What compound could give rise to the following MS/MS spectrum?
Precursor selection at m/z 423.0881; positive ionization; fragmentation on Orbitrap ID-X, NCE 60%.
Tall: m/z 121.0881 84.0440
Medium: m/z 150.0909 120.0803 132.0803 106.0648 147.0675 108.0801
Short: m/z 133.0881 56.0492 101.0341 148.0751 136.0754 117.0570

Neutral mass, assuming [M+H]+: 423.0881 - 1.0073 = 422.0808 Da.
Of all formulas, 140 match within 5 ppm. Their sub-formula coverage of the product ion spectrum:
C14H18N2O13 -0.2 ppm, 100%
C10H14F4N6O8 -0.2 ppm, 100%
C16H12F6N4O3 -1.3 ppm, 100%
C15H22N2O8S2 -2.2 ppm, 100%
Candidates C15H22N2O8S2 and C14H18N2O13 share identical fragment coverage; final call C15H22N2O8S2 (-2.2 ppm, RDBE 6).
Product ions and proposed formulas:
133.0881 C9H11N+, loss of C6H12NO8S2
132.0803 C9H10N+, loss of C6H13NO8S2
84.0440 C4H6NO+, loss of C11H17NO7S2
56.0492 C3H6N+, loss of C12H17NO8S2
Candidate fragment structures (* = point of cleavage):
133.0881 *c1ccc(C)c(N(*)C)c1C
132.0803 *c1ccc(C)c(N(*)C)c1C
Answer: C15H22N2O8S2, Cc1ccc(S(=O)(=O)NC(CCC(=O)O)C(=O)O)c(C)c1N(C)S(C)(=O)=O
